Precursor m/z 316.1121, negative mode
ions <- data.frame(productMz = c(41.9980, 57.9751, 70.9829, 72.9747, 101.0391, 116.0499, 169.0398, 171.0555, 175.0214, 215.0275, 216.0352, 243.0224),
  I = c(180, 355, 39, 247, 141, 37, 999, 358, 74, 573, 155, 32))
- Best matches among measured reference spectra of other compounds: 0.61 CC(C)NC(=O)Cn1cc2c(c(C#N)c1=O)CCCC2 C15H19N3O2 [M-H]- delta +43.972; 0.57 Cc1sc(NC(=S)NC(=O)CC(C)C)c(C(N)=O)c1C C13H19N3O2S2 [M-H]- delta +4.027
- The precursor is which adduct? [M-H]-
- What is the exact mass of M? 317.1198
- Possible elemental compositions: C16H19N3O2S (-1.3 ppm), C11H20ClN7S (+1.4 ppm), C16H16F5N (-2.9 ppm); 25 CHNOPSFCl formulas within 5 ppm
- Give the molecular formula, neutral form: C16H19N3O2S
- Formula, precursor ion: C16H18N3O2S-
- Do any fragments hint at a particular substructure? 41.9980 = cyanate
- Annotation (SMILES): CCN(CC)C(=O)CSc1nc(=O)cc(-c2ccccc2)[nH]1
- MS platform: Orbitrap ID-X
- Energy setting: 60% (normalized)
